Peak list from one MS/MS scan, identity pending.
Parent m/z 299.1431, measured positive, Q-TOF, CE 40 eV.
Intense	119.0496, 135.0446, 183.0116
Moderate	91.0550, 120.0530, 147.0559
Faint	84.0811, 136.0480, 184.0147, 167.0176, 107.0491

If [M+H]+ is correct, the neutral compound is 299.1431 - 1.0073 = 298.1358 Da.
31 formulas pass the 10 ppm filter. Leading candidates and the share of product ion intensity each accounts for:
C14H20ClFN4 -0.8 ppm, 93%
C12H16F2N6O +1.5 ppm, 96%
C14H22N2O3S +2.4 ppm, 97%
C12H19FN6S -5.9 ppm, 95%
Given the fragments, C14H22N2O3S is the most plausible formula (+2.4 ppm; RDBE 5).
Assigned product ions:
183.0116 C8H7O3S+, loss of C6H16N2
119.0496 C8H7O+, loss of C6H16N2O2S
91.0550 C7H7+, loss of C7H16N2O3S; benzyl/tropylium
84.0811 C5H10N+, loss of C9H13NO3S
Best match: N-(2-amino-2-ethylbutyl)-2,3-dihydro-1-benzofuran-5-sulfonamide (C14H22N2O3S), SMILES CCC(N)(CC)CNS(=O)(=O)c1ccc2c(c1)CCO2
